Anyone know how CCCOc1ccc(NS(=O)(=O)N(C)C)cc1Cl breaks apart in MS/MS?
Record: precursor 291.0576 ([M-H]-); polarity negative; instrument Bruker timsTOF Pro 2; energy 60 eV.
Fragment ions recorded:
> 30 %: 63.963 [O2S-]	64.970 [HO2S-]
5–30 %: 108.013 [C2H6NO2S-]
≤ 5 %: 105.023	139.992 [C6H3ClNO-]
Ion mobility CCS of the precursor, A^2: 167.4
